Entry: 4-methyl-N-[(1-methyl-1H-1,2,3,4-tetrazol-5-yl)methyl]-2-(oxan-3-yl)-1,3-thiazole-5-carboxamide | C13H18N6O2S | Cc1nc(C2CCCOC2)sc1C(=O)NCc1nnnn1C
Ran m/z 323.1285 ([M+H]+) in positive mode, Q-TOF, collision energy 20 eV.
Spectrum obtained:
high [>30%] at m/z 210.0591 [C10H12NO2S+]	323.1290 [C13H19N6O2S+].
mid [5-30%] at m/z 239.0856 [C11H15N2O2S+]	266.0971.
low [<5%] at m/z 183.0721.
Collision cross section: 180.4
